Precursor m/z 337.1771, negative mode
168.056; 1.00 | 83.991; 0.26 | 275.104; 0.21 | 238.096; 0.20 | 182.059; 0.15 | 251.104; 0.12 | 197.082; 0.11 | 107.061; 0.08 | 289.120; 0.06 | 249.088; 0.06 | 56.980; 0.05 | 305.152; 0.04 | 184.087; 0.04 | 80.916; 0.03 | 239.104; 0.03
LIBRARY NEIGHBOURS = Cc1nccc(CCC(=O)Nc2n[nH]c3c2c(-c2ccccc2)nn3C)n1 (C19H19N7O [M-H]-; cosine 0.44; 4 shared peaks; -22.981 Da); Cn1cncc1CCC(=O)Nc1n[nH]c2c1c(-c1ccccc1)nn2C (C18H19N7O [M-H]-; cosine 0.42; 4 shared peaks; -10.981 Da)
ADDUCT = [M-H]-
NEUTRAL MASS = 338.1855
FORMULA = C18H22N6O
PRECURSOR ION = C18H21N6O-
SMILES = COC1CCN(c2nnc(-c3cc(-c4ccccc4)n[nH]3)n2C)CC1
INSTRUMENT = Orbitrap ID-X
COLLISION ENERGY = NCE 60
